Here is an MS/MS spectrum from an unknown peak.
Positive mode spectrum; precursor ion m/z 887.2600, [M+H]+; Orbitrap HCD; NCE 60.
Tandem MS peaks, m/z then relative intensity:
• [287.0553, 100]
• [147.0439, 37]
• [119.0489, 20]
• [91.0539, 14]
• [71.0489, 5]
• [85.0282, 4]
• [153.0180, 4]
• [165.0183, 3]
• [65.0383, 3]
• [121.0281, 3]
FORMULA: C42H46O21
SMILES: c1(=O)c(OC2OC(COC3OC(C)C(O)C(O)C3O)C(OC(=O)C=Cc3ccc(O)cc3)C(O)C2O)c(-c2ccc(O)cc2)oc2cc(OC3OC(C)C(O)C(O)C3O)cc(O)c12
